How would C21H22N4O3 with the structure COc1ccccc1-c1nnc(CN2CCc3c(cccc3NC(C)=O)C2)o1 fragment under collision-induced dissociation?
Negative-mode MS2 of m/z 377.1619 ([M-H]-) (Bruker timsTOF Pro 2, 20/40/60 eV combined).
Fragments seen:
m_z = [118.0297, 132.0309, 133.0408, 175.0503, 201.0989, 335.1511, 377.1629]
I = [58, 2, 9, 6, 2, 36, 100]
annotation = ["C7H4NO-", "", "C7H5N2O-", "C9H7N2O2-", "", "C19H19N4O2-", "C21H21N4O3-"]
CCS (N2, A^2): 190.9
